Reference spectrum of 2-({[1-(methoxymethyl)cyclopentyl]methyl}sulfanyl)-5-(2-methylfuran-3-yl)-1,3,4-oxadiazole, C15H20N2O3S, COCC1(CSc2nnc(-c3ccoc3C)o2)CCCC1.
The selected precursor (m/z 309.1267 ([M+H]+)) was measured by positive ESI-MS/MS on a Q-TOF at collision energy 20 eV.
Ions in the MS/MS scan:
big peaks: 95.087 183.023. mid-size peaks: 127.113 309.128. small peaks: 113.007 140.017 149.035.
